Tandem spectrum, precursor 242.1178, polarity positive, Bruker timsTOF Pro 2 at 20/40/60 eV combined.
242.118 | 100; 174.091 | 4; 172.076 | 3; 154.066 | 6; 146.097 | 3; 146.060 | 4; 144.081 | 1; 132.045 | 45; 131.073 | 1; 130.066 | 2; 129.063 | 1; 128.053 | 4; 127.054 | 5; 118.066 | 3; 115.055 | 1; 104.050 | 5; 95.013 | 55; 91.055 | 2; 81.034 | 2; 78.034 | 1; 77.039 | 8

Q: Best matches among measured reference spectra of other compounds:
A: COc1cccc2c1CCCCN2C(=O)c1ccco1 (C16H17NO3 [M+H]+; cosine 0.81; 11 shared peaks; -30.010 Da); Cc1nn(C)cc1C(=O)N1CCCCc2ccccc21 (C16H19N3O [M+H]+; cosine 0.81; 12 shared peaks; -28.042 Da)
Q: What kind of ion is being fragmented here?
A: [M+H]+
Q: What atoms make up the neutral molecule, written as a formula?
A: C15H15NO2
Q: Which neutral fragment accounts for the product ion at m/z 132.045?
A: C7H10O
Q: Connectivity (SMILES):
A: O=C(c1ccco1)N1CCCCc2ccccc21
